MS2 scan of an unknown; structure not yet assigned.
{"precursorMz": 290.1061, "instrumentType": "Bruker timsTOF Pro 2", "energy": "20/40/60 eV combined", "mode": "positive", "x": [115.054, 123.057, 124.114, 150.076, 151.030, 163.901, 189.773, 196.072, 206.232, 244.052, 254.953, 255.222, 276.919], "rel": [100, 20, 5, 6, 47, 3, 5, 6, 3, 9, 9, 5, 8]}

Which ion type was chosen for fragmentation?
[M+H]+
Which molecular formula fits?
C15H16ClN3O
What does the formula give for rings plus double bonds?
9
What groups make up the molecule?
amide, benzene ring, pyrazole, aryl chloride
Connectivity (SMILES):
Cc1cn(C)nc1C(=O)NC1CCc2c(Cl)cccc21
